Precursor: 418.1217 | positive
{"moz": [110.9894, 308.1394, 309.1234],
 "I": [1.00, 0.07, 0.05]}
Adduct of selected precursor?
[M+H]+
Give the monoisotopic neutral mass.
417.1147
Formulas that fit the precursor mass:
C12H25Cl2F4N5S (+0.1 ppm), C23H19N3O3S (-0.7 ppm), C14H21FN7O3PS (-1.0 ppm), C12H21F6N3O4S (-3.1 ppm); 99 CHNOPSFCl formulas within 5 ppm
Formula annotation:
C23H19N3O3S
Fragment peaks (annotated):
308.1394 C18H18N3O2+, 110.9894 C5H3OS+
How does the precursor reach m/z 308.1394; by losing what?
C5H2OS
Annotation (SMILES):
COc1ccc(-c2c(NC(=O)c3cccs3)n(-c3ccccc3)nc(C)c2=O)cc1
Instrument:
Orbitrap ID-X
CE:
NCE 60%
